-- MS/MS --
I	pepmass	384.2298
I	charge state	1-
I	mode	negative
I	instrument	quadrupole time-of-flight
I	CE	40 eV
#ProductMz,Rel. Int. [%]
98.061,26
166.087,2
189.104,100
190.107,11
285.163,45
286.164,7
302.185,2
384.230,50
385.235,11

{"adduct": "[M-H]-", "formula": "C22H31N3O3", "smiles": "CC(C)CC(C(=O)Nc1cccc(CN2CCCC2=O)c1)N1CCCCC1=O"}
